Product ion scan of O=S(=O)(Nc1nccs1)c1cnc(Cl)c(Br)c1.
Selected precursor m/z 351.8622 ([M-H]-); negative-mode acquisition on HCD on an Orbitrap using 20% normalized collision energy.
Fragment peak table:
351.8599 [100] [C8H4BrClN3O2S2-] 253.8666 [89] [C5H2BrClNO2S-] 287.8983 [64] 260.8875 [17] 78.9181 [9] [Br-]
207.9726 [8] 189.9052 [8] [C5H2BrClN-] 253.9123 [5]
